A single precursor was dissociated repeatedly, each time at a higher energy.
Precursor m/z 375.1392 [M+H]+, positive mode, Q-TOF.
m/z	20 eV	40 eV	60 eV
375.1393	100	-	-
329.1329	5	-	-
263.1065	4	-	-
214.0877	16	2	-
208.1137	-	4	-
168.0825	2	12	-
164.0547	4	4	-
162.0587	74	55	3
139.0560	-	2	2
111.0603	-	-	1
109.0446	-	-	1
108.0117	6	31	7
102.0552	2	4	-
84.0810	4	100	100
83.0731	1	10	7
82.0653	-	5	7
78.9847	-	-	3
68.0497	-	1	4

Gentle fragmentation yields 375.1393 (C16H24FN2O5S+) as the main ion, while stronger fragmentation makes 84.0810 (C5H10N+) the main ion.
1. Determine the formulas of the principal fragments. 214.0877 C10H13FNO3+, 168.0825 C9H11FNO+, 162.0587 C6H12NO2S+, 108.0117 C2H6NO2S+, 84.0810 C5H10N+
2. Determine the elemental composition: C16H23FN2O5S
3. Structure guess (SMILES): C(CN(CC(=O)O)C1CCN(S(C)(=O)=O)CC1)Oc1ccc(F)cc1
4. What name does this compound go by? 2-{[2-(4-fluorophenoxy)ethyl](1-methanesulfonylpiperidin-4-yl)amino}acetic acid
